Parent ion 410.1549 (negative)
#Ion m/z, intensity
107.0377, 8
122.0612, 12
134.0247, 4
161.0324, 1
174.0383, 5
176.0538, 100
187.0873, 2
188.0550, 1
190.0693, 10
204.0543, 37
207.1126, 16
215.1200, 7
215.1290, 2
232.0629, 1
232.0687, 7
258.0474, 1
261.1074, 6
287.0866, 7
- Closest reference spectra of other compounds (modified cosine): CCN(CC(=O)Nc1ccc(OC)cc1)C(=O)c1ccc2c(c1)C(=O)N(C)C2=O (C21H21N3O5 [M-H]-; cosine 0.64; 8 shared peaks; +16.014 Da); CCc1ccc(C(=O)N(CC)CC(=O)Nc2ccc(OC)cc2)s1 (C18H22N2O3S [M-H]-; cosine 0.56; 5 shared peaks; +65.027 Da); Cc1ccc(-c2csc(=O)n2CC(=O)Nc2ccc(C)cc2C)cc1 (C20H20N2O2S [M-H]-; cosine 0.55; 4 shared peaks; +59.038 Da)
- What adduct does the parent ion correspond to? [M-H]-
- Which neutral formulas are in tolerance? C22H25N3O3S (+1.2 ppm), C15H29ClF3NO6 (-3.3 ppm), C17H23F2N7OS (-7.6 ppm); 126 CHNOPSFCl formulas within 10 ppm
- Top-ranked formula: C22H25N3O3S
- Putative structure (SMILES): CCN(CC(=O)Nc1cccc(OC)c1)C(=O)c1sc2nc(C)cc(C)c2c1C
- Instrument: Bruker timsTOF Pro 2
- CE: 40 eV
- Collision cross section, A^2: 202.2
